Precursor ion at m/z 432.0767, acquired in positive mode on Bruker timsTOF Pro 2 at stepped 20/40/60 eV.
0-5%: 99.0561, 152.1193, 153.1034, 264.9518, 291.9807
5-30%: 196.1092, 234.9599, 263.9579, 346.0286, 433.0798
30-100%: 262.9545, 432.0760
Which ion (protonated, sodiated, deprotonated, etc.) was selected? [M+H]+. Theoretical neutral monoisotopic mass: 431.0682. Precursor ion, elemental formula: C18H18ClF3N3O2S+. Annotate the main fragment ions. 346.0286 C15H12ClF3NOS+; 262.9545 C10H3ClF3OS+; 234.9599 C9H3ClF3S+. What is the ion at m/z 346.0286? C15H12ClF3NOS+. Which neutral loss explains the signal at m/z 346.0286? C3H6N2O. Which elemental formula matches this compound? C18H17ClF3N3O2S. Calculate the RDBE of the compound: 10. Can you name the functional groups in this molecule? amide, urea, benzene ring, piperidine, thiophene, trifluoromethyl, aryl chloride. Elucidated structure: O=C(c1sc2cc(C(F)(F)F)ccc2c1Cl)N1CCCC(N2CCNC2=O)C1.
